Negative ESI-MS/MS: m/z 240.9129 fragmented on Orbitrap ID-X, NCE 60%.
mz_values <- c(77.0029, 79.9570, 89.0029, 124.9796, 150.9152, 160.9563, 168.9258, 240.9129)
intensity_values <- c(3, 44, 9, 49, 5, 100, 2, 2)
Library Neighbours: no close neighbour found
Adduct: [M-H]-
Neutral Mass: 241.9207
Formula: C6H4Cl2O4S
Class: Benzenesulfonic acids and derivatives
Groups: phenol, sulfonic acid, benzene ring, aryl chloride
Smiles: O=S(=O)(O)c1cc(Cl)cc(Cl)c1O
